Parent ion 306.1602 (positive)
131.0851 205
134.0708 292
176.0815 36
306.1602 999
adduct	[M+H]+
neutral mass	305.1528
formula	C19H19N3O
fragments	176.0815 C9H10N3O+; 134.0708 C7H8N3+; 131.0851 C10H11+
smiles	C1CCC(Cc2nc(-c3ncccc3C)no2)c2ccccc21
instrument	Orbitrap ID-X
collision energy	NCE 20
